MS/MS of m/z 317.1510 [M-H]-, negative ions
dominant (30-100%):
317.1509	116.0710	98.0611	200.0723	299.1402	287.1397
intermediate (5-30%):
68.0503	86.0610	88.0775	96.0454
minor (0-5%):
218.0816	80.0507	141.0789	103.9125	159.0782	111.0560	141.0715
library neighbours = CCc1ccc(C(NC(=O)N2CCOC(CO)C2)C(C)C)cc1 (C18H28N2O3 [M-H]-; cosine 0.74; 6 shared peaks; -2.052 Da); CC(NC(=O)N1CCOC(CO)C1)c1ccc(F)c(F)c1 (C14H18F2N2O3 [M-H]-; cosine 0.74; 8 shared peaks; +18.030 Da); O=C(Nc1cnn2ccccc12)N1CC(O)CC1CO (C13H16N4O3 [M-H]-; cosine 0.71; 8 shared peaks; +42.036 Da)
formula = C17H22N2O4
name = (3R)-3-(hydroxymethyl)-N-[2-(2-methyl-1-benzofuran-3-yl)ethyl]morpholine-4-carboxamide
smiles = Cc1oc2ccccc2c1CCNC(=O)N1CCOCC1CO
instrument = Bruker timsTOF Pro 2
collision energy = 20 eV
ccs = 180.1
